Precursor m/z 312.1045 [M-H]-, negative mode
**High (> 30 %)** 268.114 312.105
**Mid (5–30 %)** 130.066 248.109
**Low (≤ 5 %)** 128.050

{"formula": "C18H16FNO3", "fragments": "268.114 C17H15FNO-; 248.109 C17H14NO-; 130.066 C9H8N-", "smiles": "O=C(O)c1ccc2c(c1)CCN(C(=O)c1ccc(CF)cc1)C2", "instrument": "Bruker timsTOF Pro 2", "collision_energy": "stepped 20/40/60 eV", "ccs": "187.2"}
